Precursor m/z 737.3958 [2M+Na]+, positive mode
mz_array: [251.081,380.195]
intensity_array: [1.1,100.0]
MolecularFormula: C20H27N3O3. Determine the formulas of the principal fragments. 380.195 C20H27N3NaO3+. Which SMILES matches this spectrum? CCOC1CCN(C(=O)c2nn(-c3cccc(C(C)C)c3)cc2O)CC1. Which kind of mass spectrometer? Bruker timsTOF Pro 2. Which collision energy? 20/40/60 eV combined. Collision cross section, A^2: 280.6.
